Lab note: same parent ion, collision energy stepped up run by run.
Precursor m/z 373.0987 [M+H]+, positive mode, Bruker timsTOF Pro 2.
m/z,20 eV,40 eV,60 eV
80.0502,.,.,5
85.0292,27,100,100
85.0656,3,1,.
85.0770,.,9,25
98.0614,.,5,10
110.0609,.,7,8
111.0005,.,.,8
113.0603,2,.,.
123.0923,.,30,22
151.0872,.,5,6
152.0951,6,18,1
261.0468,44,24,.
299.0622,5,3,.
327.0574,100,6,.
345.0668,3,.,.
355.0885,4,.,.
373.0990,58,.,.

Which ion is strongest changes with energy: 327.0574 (C14H16ClN2O3S+) at the low end, 85.0292 (C4H5O2+) at the high end.
Q: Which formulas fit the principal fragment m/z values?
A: 327.0574 C14H16ClN2O3S+, 261.0468 C10H14ClN2O2S+, 152.0951 C8H12N2O+, 123.0923 C7H11N2+, 85.0770 C4H9N2+, 85.0292 C4H5O2+
Q: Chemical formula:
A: C16H21ClN2O4S
Q: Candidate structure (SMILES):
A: CCOC1CC1C(=O)N1CCN(S(=O)(=O)c2ccccc2Cl)CC1
